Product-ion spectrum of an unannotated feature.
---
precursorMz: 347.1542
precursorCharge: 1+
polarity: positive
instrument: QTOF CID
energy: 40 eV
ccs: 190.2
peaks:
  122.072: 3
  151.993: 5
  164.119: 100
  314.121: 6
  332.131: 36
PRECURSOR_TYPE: [M+H]+
Uncharged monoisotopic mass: 346.1463
Ion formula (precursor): C17H23N4O2S+
Annotated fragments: 332.131 C16H20N4O2S+, 314.121 C16H18N4OS+, 164.119 C9H14N3+, 122.072 C6H8N3+
Deduce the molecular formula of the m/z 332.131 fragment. C16H20N4O2S+
Neutral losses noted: CH3 (a methyl radical) to 332.131
Which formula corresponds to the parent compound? C17H22N4O2S
Count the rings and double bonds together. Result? 9
Substructures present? amide; benzene ring
Inferred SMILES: CS(=O)c1ccc(C(=O)NCCc2nnc3n2CCCCC3)cc1
